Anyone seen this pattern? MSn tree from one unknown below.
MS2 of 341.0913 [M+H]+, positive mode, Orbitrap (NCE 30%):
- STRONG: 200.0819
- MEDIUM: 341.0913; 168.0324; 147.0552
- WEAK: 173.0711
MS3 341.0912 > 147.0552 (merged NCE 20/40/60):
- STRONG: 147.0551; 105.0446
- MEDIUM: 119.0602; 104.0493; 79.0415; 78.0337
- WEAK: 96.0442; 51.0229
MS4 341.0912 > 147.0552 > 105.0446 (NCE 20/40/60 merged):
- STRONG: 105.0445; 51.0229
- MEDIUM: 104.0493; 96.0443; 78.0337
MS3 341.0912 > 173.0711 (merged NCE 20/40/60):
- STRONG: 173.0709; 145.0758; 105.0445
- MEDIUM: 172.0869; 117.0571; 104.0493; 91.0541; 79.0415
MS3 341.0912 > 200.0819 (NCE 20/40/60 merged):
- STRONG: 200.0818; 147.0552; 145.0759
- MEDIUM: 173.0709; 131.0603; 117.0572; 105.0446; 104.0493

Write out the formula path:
C16H14ClN6O+ -(C5H4ClN3)-> C11H10N3O+
Which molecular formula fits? C16H13ClN6O
Structure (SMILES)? Clc1cnc(N2CC(n3nc(-c4ccncc4)ccc3=O)C2)nc1
